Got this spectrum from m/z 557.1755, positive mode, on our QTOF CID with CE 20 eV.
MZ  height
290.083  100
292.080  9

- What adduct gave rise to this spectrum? [2M+Na]+
- Monoisotopic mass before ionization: 267.0929
- What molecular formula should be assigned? C13H17NO3S
